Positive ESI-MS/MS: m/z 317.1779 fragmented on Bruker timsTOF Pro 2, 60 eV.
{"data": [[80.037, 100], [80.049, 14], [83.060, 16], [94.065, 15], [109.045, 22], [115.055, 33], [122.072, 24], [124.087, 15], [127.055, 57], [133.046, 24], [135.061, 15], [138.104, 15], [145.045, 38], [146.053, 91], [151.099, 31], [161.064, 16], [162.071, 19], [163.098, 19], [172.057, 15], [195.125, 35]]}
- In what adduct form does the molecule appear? [M+H]+
- Formula: C17H21FN4O
- Determine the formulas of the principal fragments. 195.125 C9H15N4O+; 146.053 C10H7F+; 145.045 C10H6F+; 133.046 C9H6F+; 127.055 C10H7+; 122.072 C6H8N3+; 115.055 C9H7+; 109.045 C7H6F+
- what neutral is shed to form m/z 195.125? C8H7F
- Molecular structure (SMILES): CCc1nnc(N2CC(O)CC2c2cccc(F)c2)nc1CC
